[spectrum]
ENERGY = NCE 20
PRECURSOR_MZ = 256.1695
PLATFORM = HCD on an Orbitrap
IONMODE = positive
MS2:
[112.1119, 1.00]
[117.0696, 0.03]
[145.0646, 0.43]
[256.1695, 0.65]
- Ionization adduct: [M+H-H2O]+
- Formulas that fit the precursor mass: C17H23NO2 (-0.3 ppm), C7H21F2N7O2 (+1.1 ppm), C10H23N7S (-2.8 ppm); 6 CHNOPSFCl formulas within 5 ppm
- Composition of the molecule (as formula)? C17H23NO2
- Top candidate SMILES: CC(C)(O)C1CCCN1C(=O)C1CC1c1ccccc1
